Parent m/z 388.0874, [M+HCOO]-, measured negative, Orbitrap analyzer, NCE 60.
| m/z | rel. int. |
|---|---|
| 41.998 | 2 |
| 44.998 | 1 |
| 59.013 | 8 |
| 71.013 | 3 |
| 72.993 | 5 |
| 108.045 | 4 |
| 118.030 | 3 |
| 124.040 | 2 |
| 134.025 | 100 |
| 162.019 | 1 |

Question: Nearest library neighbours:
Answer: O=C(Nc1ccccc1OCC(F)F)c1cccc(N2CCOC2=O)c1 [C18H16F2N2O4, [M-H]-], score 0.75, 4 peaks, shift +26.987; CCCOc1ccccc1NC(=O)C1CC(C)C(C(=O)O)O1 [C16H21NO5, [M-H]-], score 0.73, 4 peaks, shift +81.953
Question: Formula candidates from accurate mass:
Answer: C12H23Cl2N3O2S (+1.1 ppm), C17H15FN3O2P (+1.8 ppm), C9H16F6N3O2P (+2.2 ppm), C16H11F2N5O2 (+3.3 ppm), C14H17NO9 (-3.3 ppm); 42 CHNOPSFCl formulas within 5 ppm
Question: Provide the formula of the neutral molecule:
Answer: C14H17NO9
Question: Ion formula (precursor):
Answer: C15H18NO11-
Question: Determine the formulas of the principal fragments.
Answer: 134.025 C7H4NO2-; 72.993 C2HO3-; 59.013 C2H3O2-
Question: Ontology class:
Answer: Carbohydrates and carbohydrate conjugates
Question: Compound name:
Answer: DIBOA beta-D-glucoside
Question: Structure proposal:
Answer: O=C1C(OC2OC(CO)C(O)C(O)C2O)Oc2ccccc2N1O
